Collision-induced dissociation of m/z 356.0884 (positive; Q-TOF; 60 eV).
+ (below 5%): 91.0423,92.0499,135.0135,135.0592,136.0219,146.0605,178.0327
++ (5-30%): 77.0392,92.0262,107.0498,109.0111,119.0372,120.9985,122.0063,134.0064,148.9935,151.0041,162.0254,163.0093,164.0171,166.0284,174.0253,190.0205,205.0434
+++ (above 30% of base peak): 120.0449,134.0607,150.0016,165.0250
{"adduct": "[M+H]+", "neutral_mass": "355.0802", "precursor_ion": "C15H16F2N3O3S+", "fragments": "205.0434 C10H9N2OS+, 148.9935 C7H3NOS+, 134.0607 C5H9FNO2+, 120.0449 C7H6NO+, 119.0372 C4H6FNO2+, 91.0423 C3H6FNO+, 77.0392 C3H6FO+", "formula": "C15H15F2N3O3S", "rdbe": "9", "groups": "amide, methoxy, aniline nitrogen, benzene ring, thiazole", "smiles": "COc1ccc(Nc2nc(C(=O)N3CC(OC(F)F)C3)cs2)cc1"}
